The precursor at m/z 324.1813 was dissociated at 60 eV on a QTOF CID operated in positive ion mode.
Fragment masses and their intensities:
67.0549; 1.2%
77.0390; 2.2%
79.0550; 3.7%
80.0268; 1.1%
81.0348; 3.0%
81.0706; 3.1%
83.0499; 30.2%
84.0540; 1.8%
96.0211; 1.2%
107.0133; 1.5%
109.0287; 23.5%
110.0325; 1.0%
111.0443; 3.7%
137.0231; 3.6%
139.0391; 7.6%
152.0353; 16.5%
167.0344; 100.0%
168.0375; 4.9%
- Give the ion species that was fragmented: [M+H]+
- Which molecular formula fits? C17H25NO5
- Can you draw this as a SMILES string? COC(=O)c1oc(C(=O)NCC(C)(C)C2CCOCC2)cc1C
- Molecule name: methyl 3-methyl-5-{[2-methyl-2-(oxan-4-yl)propyl]carbamoyl}furan-2-carboxylate
